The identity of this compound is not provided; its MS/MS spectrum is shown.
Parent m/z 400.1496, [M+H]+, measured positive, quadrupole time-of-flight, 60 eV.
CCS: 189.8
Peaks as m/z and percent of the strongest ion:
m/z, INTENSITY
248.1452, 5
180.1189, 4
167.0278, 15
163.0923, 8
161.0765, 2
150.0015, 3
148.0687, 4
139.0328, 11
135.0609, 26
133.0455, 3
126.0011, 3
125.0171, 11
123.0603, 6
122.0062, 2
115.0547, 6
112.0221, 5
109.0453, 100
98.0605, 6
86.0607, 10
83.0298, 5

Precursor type [M+H]+; M(neutral) = 400.1496 - 1.0073 = 399.1423 Da.
Accurate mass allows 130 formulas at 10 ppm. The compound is C21H22FN3O2S (+1.6 ppm, 12 rings plus double bonds).
Explaining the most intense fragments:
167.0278 C7H7N2OS+, loss of C14H16FNO
139.0328 C6H7N2S+, loss of C15H16FNO2
135.0609 C9H8F+, loss of C12H15N3O2S
125.0171 C5H5N2S+, loss of C16H18FNO2
109.0453 C7H6F+, loss of C14H17N3O2S; fluorobenzyl
Bond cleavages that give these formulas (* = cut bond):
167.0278 *Cc1nc(-c2cccs2)no1
135.0609 *CC(*)Cc1ccc(F)cc1
109.0453 *Cc1ccc(F)cc1
We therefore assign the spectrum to C1CCC(Cc2ccc(F)cc2)N1C(=O)CCCc1nc(-c2cccs2)no1, a compound of formula C21H22FN3O2S.
